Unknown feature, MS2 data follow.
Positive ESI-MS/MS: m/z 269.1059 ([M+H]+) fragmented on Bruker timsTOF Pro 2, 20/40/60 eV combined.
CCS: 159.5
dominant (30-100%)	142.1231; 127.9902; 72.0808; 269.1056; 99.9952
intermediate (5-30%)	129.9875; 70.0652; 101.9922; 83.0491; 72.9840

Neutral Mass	268.0979
Precursor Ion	C13H18ClN2O2+
Fragments	142.1231 C8H16NO+, 127.9902 C5H3ClNO+, 99.9952 C4H3ClN+, 83.0491 C5H7O+, 72.0808 C4H10N+, 70.0652 C4H8N+
Formula	C13H17ClN2O2
Rdbe	6
Groups	amide, aryl chloride
Name	4-chloro-N-cyclopropyl-N-[(oxolan-3-yl)methyl]-1H-pyrrole-2-carboxamide
Smiles	O=C(c1cc(Cl)c[nH]1)N(CC1CCOC1)C1CC1
